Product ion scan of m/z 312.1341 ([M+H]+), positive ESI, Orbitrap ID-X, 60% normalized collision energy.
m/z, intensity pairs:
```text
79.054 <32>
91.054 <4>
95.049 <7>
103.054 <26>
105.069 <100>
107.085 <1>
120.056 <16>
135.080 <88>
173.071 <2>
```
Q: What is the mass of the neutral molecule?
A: 311.1270
Q: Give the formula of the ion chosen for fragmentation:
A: C17H18N3O3+
Q: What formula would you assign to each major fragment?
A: 135.080 C9H11O+; 105.069 C8H9+; 103.054 C8H7+; 95.049 C6H7O+; 79.054 C6H7+
Q: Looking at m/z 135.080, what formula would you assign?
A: C9H11O+
Q: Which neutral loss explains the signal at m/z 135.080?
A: C8H7N3O2
Q: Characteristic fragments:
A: 91.054 = benzyl/tropylium
Q: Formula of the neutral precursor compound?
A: C17H17N3O3
Q: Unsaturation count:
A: 11
Q: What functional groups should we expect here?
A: methoxy; benzene ring; pyridine
Q: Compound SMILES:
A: COc1ccc(CCn2cc(-c3nc(C)no3)ccc2=O)cc1
